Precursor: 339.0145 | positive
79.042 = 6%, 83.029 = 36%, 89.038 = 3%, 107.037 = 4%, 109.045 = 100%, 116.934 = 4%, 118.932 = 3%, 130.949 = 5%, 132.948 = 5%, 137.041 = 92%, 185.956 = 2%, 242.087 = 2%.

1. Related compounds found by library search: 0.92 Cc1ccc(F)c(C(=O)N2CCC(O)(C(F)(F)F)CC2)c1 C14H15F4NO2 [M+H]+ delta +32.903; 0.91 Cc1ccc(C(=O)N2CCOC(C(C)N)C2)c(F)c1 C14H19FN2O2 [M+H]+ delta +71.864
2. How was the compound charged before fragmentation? [M+H]+
3. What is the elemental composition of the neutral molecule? C14H12BrFN2O2
4. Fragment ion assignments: 137.041 C8H6FO+, 109.045 C7H6F+, 107.037 C6H5NO+, 89.038 C7H5+, 79.042 C5H5N+
5. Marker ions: 109.045 = fluorobenzyl
6. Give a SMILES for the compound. Cc1ccc(C(=O)Nc2cn(C)cc(Br)c2=O)c(F)c1
7. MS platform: Bruker timsTOF Pro 2
8. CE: 60 eV
9. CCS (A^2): 164.7
